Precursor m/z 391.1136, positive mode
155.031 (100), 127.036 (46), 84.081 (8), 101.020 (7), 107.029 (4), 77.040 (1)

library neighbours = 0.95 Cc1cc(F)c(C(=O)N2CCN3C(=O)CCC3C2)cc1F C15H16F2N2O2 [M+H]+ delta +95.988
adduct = [M+H]+
formula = C16H20F2N2O5S
fragments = 155.031 C8H5F2O+; 127.036 C7H5F2+; 84.081 C5H10N+
diagnostic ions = 84.081 = tetrahydropyridinium (piperidine type)
smiles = Cc1cc(C(=O)N(CC(=O)O)C2CCN(S(C)(=O)=O)CC2)c(F)cc1F
instrument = Bruker timsTOF Pro 2
collision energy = 60 eV
ccs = 183.2
